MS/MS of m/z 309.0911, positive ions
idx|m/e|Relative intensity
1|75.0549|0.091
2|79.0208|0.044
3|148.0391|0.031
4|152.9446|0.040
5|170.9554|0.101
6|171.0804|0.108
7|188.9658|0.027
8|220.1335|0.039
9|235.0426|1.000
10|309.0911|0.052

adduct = [M+H]+
formula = C14H16N2O4S
smiles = CN1C(=O)NC2c3ccccc3OC13CCCS(=O)(=O)C23
instrument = Orbitrap ID-X
collision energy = NCE 30%
